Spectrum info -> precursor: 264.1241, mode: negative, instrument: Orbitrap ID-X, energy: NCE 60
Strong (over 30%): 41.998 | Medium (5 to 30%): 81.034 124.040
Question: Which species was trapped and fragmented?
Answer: [M-H]-
Question: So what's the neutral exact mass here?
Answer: 265.1314
Question: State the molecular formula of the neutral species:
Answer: C14H19NO4
Question: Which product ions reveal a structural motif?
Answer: 41.998 = cyanate
Question: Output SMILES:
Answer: o1ccc(C(=O)NC2CCCCCC2C(=O)O)c1C
